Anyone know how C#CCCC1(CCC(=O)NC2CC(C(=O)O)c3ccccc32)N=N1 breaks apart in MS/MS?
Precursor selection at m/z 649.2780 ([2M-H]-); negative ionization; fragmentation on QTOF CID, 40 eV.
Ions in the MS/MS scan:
93.070 43
115.053 29
115.056 14
121.076 5
130.065 10
136.077 7
193.102 7
252.139 3
324.135 100
CCS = 248.2
